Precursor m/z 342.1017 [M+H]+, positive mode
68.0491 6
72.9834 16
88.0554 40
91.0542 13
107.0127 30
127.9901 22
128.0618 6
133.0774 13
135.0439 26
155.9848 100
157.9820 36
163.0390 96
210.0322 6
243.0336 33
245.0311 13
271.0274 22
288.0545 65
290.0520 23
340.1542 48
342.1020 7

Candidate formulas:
C15H17ClFN3O3 (+0.5 ppm), C14H20N3O3PS (-5.5 ppm), C8H19F4N5OS2 (-6.7 ppm), C23H16ClN (-7.9 ppm), C12H15N5O7 (-8.0 ppm); 76 CHNOPSFCl formulas within 10 ppm
Molecular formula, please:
C15H17ClFN3O3
Report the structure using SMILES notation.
c1(Cl)cc(C(=O)N2CC(F)CC2C(N)=O)cnc1OCC1CC1
Which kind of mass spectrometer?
Bruker timsTOF Pro 2
Which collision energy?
20/40/60 eV combined
CCS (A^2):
179.1
